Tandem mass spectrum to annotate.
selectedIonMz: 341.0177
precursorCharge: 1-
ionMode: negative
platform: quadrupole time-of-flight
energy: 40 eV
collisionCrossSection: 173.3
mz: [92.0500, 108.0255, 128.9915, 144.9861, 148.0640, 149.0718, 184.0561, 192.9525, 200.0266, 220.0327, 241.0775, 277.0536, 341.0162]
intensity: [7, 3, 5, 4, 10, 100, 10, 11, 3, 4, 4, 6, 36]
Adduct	[M-H]-
Neutral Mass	342.0241
Precursor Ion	C14H11ClFN2O3S-
Fragments	149.0718 C8H9N2O-; 148.0640 C8H8N2O-; 128.9915 C6H3ClF-; 92.0500 C6H6N-
Formula	C14H12ClFN2O3S
Rdbe	9
Groups	amide, aniline nitrogen, sulfonamide, benzene ring, aryl fluoride, aryl chloride
Smiles	CNC(=O)c1cccc(NS(=O)(=O)c2ccc(F)c(Cl)c2)c1
Name	3-(3-chloro-4-fluorobenzenesulfonamido)-N-methylbenzamide
